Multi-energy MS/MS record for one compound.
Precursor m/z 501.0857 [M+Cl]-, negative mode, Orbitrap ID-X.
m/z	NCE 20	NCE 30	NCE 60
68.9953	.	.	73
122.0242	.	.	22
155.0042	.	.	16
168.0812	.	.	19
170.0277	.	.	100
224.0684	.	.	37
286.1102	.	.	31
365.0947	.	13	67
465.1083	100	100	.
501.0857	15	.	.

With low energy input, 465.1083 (C22H20F3N2O4S-) is the prominent product ion; with high energy input, 170.0277 (C7H8NO2S-) is.
{"formula": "C22H21F3N2O4S", "smiles": "Cc1c(C(=O)Nc2ccc(S(C)(=O)=O)cc2)cn(CCO)c1-c1ccccc1C(F)(F)F", "name": "Esaxerenone"}
